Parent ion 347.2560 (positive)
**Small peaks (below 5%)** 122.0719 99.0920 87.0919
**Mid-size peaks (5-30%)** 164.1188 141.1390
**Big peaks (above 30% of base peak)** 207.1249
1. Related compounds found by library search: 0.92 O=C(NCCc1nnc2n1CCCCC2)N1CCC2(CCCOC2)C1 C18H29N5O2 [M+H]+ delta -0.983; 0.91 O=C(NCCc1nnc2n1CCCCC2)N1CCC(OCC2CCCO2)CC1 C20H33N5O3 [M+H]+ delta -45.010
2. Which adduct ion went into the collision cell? [M+H]+
3. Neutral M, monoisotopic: 346.2481
4. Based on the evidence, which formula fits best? C18H30N6O
5. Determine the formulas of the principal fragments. 207.1249 C10H15N4O+, 164.1188 C9H14N3+, 141.1390 C8H17N2+
6. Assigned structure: C1(CN2CCN(C(=O)NCCc3nnc4n3CCCCC4)CC2)CC1
7. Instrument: Bruker timsTOF Pro 2
8. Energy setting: 40 eV
9. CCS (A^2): 179.2
